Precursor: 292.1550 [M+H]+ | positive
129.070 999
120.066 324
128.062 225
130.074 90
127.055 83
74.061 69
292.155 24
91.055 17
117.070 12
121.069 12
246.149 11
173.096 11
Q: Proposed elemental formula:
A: C16H21NO4
Q: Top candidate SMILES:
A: CC(O)(CNC(=O)CC1CCc2ccccc2C1)C(=O)O
Q: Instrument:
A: Bruker timsTOF Pro 2
Q: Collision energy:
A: 20/40/60 eV combined
Q: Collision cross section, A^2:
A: 166.4
